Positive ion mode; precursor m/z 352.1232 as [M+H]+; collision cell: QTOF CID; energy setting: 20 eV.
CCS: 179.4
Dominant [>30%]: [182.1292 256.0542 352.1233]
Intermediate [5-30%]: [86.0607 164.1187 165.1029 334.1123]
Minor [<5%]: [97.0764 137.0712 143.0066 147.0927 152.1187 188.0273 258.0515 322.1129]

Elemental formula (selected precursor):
C17H20ClFN3O2+
What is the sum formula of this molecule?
C17H19ClFN3O2
double_bond_equivalents:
9
Moieties:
amide, benzene ring, pyrazole, aryl fluoride, aryl chloride
Proposed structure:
Cc1nn(C)cc1C1OCCC1NC(=O)Cc1c(F)cccc1Cl
